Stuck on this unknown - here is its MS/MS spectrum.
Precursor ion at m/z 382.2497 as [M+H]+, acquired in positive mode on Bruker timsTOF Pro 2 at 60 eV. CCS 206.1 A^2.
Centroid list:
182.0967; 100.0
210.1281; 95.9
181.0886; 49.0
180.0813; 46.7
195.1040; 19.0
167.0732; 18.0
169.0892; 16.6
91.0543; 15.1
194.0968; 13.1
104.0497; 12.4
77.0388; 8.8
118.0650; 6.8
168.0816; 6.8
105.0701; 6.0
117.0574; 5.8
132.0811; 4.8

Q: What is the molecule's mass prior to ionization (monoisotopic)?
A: 381.2416
Q: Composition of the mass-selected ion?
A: C23H32N3O2+
Q: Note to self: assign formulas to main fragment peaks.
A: 210.1281 C15H16N+; 195.1040 C14H13N+; 182.0967 C13H12N+; 181.0886 C13H11N+; 180.0813 C13H10N+
Q: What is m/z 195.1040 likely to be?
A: C14H13N+
Q: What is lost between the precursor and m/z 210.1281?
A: C8H16N2O2
Q: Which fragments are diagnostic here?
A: 91.0543 = benzyl/tropylium; 77.0388 = phenyl
Q: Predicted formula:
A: C23H31N3O2
Q: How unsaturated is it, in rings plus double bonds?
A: 10
Q: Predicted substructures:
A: alcohol, aniline nitrogen, urea, benzene ring, pyrrolidine
Q: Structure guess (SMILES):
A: CCN(c1ccccc1)c1ccc(CNC(=O)N2CC(C)C(C)(CO)C2)cc1
